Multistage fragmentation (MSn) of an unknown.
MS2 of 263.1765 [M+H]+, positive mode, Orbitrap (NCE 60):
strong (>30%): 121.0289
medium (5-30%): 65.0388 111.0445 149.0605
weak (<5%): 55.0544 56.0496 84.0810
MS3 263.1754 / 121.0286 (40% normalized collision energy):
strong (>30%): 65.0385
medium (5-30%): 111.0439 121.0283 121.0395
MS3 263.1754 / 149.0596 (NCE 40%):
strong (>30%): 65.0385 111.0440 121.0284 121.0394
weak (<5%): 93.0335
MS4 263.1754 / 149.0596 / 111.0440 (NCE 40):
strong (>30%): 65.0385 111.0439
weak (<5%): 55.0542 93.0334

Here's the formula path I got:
C15H23N2O2+, minus C8H18N2 gives C7H5O2+
C15H23N2O2+, minus C6H14N2 gives C9H9O2+, minus C3H2 gives C6H7O2+
formula	C15H22N2O2
name	4-ethoxy-N-methyl-N-piperidin-4-ylbenzamide
smiles	CCOc1ccc(C(=O)N(C)C2CCNCC2)cc1
